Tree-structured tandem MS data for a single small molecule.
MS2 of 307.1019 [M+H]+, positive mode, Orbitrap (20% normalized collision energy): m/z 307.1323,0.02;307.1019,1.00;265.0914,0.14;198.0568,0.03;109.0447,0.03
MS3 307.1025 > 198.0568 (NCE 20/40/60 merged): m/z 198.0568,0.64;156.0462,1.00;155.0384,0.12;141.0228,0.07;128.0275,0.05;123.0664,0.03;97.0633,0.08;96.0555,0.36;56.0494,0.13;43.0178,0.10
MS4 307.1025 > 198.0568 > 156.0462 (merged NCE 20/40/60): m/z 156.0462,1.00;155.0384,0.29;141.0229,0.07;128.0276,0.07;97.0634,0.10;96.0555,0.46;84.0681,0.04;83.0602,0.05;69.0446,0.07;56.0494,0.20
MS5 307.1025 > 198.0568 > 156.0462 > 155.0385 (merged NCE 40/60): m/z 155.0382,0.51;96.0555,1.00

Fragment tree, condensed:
C14H16FN4OS+ -(C7H6F)-> C7H10N4OS+ -(C2H2O)-> C5H8N4S+ -(H)-> C5H7N4S+
{"formula": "C14H15FN4OS", "smiles": "CC(=O)N1CCCn2c(SCc3ccc(F)cc3)nnc21"}
